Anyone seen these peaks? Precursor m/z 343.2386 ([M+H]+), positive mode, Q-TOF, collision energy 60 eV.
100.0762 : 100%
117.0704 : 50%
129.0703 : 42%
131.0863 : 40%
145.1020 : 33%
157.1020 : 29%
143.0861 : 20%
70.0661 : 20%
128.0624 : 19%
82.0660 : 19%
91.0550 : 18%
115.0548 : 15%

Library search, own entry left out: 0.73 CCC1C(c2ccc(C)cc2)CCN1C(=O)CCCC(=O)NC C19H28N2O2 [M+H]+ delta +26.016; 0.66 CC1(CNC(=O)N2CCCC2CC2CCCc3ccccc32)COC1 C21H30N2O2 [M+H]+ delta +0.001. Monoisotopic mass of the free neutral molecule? 342.2307. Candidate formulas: C12H32FN6O2P (+1.4 ppm), C21H30N2O2 (+1.7 ppm), C20H35ClO2 (-3.6 ppm), C17H26N8 (+9.6 ppm); 21 CHNOPSFCl formulas within 10 ppm. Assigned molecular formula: C21H30N2O2. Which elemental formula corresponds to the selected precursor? C21H31N2O2+. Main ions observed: 129.0703 C10H9+; 117.0704 C9H9+; 100.0762 C5H10NO+. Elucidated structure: NC1(C(=O)N2CCCC3(CCCCc4ccccc43)C2)CCOCC1.
